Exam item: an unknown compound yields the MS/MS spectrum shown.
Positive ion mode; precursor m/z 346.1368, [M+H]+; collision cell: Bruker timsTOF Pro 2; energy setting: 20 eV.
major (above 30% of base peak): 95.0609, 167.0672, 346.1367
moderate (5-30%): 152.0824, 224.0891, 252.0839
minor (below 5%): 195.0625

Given [M+H]+, one obtains M = 346.1368 - 1.0073 = 345.1295 Da.
Elemental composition C18H17F2N3O2 (+1.9 ppm, RDBE 11), picked from 67 formulas within 10 ppm.
My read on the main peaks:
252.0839 C13H12F2NO2+, loss of C5H6N2
224.0891 C12H12F2NO+, loss of C6H6N2O
195.0625 C11H9F2O+, loss of C7H9N3O
167.0672 C10H9F2+, loss of C8H9N3O2
152.0824 C7H10N3O+, loss of C11H8F2O
95.0609 C5H7N2+, loss of C13H11F2NO2
Q: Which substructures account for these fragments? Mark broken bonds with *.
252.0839 *C(=O)CNC(=O)C1(c2ccc(F)cc2F)CCC1
224.0891 *CNC(=O)C1(c2ccc(F)cc2F)CCC1
195.0625 *C(=O)C1(c2ccc(F)cc2F)CCC1
167.0672 *C1(c2ccc(F)cc2F)CCC1
Matched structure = 2-{[1-(2,4-difluorophenyl)cyclobutyl]formamido}-N-(pyridin-3-yl)acetamide, C18H17F2N3O2, O=C(CNC(=O)C1(c2ccc(F)cc2F)CCC1)Nc1cccnc1
